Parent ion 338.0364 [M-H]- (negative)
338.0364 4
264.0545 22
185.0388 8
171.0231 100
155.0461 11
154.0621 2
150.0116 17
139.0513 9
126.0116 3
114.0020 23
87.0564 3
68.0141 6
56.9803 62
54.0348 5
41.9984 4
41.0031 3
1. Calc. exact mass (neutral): 339.0444
2. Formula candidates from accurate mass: C15H6F5N3O (+1.7 ppm), C14H14ClN3O3S (-2.3 ppm), C13H11F2N5S2 (+3.8 ppm); 56 CHNOPSFCl formulas within 5 ppm
3. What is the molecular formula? C14H14ClN3O3S
4. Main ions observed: 171.0231 C6H7N2O2S-, 150.0116 C8H5ClN-, 56.9803 C2HS-
5. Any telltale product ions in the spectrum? 41.9984 = cyanate
6. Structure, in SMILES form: c1(SCC(=O)Nc2ccc(Cl)cc2)cc(=O)n(C)c(=O)n1C
7. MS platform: Orbitrap ID-X, MSn scans merged into one pseudo-MS2
8. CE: merged NCE 20/30/40/60
